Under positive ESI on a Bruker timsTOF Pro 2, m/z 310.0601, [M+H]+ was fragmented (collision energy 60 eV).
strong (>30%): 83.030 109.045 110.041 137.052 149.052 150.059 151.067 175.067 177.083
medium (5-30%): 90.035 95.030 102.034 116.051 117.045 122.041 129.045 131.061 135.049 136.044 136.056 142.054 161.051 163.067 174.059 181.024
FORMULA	C12H12FN5S2
SMILES	Fc1cccc2c1nc(CSc1nnc(N)s1)n2CC
